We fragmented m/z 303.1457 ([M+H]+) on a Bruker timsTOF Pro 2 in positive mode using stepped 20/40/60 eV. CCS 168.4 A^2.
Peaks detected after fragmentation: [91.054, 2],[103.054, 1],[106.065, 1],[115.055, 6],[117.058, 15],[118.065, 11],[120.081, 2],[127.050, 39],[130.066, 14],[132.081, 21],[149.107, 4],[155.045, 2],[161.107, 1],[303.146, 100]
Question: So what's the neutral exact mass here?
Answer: 302.1379
Question: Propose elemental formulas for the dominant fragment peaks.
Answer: 132.081 C9H10N+; 127.050 C5H7N2O2+; 117.058 C8H7N+
Question: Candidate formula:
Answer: C15H18N4O3
Question: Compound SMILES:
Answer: CN1C(=O)CN(CC(=O)N2CCCC2c2cccnc2)C1=O
